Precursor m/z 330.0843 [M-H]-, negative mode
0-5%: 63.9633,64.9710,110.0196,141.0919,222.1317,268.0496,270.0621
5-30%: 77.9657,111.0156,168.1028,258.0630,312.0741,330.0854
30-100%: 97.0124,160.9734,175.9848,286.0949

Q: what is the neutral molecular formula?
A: C14H21NO4S2
Q: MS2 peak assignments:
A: 312.0741 C14H18NO3S2-, 286.0949 C13H20NO2S2-, 258.0630 C11H16NO2S2-, 175.9848 C5H6NO2S2-, 168.1028 C9H14NO2-, 160.9734 C5H5O2S2-, 97.0124 C5H5S-, 77.9657 NO2S-
Q: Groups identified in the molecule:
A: carboxylic acid; sulfonamide; piperidine; thiophene
Q: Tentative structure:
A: Cc1csc(S(=O)(=O)N2CCCCC2CCCC(=O)O)c1
Q: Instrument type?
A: Bruker timsTOF Pro 2
Q: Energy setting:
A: 40 eV
Q: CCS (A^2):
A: 173.0
